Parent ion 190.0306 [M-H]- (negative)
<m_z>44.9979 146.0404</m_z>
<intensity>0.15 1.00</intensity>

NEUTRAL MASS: 191.0383
CANDIDATE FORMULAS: C10H6FNO2 (-2.0 ppm), C5H7ClFN5 (+2.5 ppm), C13H5NO (+4.0 ppm)
FORMULA: C10H6FNO2
PRECURSOR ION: C10H5FNO2-
FRAGMENTS: 44.9979 CHO2-
GROUPS: carboxylic acid, benzene ring, pyridine, aryl fluoride
NAME: 8-Fluoroquinoline-3-carboxylic acid
SMILES: c1(F)cccc2cc(C(=O)O)cnc12
INSTRUMENT: Orbitrap ID-X
COLLISION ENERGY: NCE 60%
